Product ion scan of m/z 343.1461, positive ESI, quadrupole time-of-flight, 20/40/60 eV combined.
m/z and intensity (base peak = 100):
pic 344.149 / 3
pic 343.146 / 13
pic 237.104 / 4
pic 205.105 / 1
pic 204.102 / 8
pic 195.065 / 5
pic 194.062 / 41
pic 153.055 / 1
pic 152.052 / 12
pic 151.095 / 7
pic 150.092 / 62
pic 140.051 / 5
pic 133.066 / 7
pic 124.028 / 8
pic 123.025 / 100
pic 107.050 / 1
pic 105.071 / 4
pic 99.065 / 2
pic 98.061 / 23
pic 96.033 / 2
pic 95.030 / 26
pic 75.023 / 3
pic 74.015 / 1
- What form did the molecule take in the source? [M+H]+
- Ion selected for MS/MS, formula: C19H20FN2O3+
- Base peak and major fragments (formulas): 194.062 C10H9FNO2+; 152.052 C8H7FNO+; 123.025 C7H4FO+; 98.061 C5H8NO+; 95.030 C6H4F+
- Deduce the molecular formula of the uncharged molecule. C19H19FN2O3
- Double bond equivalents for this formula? 11
- Name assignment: 3-fluoro-N-[3-oxo-3-(2,3,4,5-tetrahydro-1,4-benzoxazepin-4-yl)propyl]benzamide
- Connectivity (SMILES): C1COc2ccccc2CN1C(=O)CCNC(=O)c1cccc(F)c1
